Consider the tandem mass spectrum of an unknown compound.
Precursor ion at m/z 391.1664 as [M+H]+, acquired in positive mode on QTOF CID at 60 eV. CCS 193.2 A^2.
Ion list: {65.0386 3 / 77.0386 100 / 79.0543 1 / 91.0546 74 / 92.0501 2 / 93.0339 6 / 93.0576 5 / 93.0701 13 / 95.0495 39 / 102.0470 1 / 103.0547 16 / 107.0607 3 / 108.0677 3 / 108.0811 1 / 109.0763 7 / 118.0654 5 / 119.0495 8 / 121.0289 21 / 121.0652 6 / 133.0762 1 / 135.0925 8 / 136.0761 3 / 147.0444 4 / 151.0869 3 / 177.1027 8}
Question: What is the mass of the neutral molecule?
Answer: 390.1580
Question: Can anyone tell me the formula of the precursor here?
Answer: C23H23N2O4+
Question: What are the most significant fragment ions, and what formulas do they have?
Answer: 135.0925 C8H11N2+; 121.0289 C7H5O2+; 119.0495 C8H7O+; 103.0547 C8H7+; 95.0495 C6H7O+; 93.0701 C7H9+; 91.0546 C7H7+; 77.0386 C6H5+
Question: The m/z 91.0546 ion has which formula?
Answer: C7H7+
Question: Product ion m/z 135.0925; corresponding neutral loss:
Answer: C15H12O4
Question: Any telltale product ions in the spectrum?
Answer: 77.0386 = phenyl
Question: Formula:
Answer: C23H22N2O4
Question: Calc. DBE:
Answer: 14
Question: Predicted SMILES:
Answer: c1ccc(OCCOc2ccccc2)c(C(=O)Nc2ccc(NC(C)=O)cc2)c1
